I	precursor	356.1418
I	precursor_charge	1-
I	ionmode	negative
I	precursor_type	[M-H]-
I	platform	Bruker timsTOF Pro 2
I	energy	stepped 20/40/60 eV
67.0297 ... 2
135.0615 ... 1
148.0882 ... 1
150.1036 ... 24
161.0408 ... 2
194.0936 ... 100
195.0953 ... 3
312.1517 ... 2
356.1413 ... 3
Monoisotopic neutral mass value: 357.1489. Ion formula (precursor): C19H19FN3O3-. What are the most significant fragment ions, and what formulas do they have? 194.0936 C9H12N3O2-, 150.1036 C8H12N3-. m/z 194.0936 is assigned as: C9H12N3O2-. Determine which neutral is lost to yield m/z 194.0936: C10H7FO. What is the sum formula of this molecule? C19H20FN3O3. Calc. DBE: 11. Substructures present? carboxylic acid, amide, benzene ring, piperidine, pyrazole, aryl fluoride. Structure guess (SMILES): O=C(CC=Cc1cccc(F)c1)N1CCCCC1c1[nH]ncc1C(=O)O.
